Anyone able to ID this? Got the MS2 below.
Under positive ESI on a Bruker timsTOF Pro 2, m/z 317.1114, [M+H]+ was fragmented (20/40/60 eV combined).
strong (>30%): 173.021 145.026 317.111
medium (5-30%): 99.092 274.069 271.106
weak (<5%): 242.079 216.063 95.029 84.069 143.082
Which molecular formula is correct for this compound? C14H15F3N2O3. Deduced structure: O=C(O)CN1CCN(C(=O)c2cccc(C(F)(F)F)c2)CC1. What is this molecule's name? 2-{4-[3-(trifluoromethyl)benzoyl]piperazin-1-yl}acetic acid.
